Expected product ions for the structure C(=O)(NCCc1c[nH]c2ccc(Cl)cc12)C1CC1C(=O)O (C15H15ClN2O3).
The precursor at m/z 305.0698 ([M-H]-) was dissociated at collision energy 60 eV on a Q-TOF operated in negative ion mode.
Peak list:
84.0462 <100> "C4H6NO-", 110.0242 <22> "C5H4NO2-", 150.0133 <9> "C8H5ClN-", 193.0565 <5>, 201.0199 <5>
